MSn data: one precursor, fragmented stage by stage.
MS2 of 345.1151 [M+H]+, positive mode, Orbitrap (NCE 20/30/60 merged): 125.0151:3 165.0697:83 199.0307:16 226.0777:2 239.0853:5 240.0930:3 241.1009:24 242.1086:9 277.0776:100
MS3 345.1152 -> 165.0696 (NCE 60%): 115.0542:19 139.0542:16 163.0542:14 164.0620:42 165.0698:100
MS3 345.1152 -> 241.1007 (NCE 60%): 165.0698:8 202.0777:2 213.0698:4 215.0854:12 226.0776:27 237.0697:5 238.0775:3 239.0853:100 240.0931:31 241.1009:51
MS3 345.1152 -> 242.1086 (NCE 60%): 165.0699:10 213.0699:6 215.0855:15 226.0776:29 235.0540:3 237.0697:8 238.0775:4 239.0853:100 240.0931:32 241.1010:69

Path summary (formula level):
C22H18ClN2+ -(C9H9ClN2)-> C13H9+
C22H18ClN2+ -(C3H5ClN2)-> C19H13+
C22H18ClN2+ -(C3H4ClN2)-> C19H14+
{"formula": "C22H17ClN2", "smiles": "c1(C(c2ccccc2)(c2ccccc2)n2ccnc2)ccccc1Cl", "name": "clotrimazole"}
